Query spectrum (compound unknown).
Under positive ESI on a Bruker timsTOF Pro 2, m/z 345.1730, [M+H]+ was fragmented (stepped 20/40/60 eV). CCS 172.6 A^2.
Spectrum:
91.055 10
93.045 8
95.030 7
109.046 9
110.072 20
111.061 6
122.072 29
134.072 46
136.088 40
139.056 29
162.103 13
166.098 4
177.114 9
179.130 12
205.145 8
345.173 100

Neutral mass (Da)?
344.1649
Which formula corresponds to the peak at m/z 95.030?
C6H4F+
Which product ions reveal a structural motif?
109.046 = fluorobenzyl
Neutral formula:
C18H21FN4O2
Top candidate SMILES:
Cc1ccnc(N2CCN(C(=O)C(C)Oc3ccccc3F)CC2)n1
